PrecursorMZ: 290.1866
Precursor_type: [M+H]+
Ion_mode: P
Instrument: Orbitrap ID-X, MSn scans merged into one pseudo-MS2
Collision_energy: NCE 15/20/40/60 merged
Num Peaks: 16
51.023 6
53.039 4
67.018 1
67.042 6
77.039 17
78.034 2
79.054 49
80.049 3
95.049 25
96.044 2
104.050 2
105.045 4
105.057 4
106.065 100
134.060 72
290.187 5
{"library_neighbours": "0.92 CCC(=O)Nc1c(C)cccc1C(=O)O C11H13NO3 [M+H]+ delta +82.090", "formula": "C16H23N3O2", "fragments": "134.060 C8H8NO+, 106.065 C7H8N+, 95.049 C6H7O+, 79.054 C6H7+, 77.039 C6H5+", "smiles": "CC(=O)N1CCC(CNC(=O)c2cc[nH]c2C2CC2)CC1"}
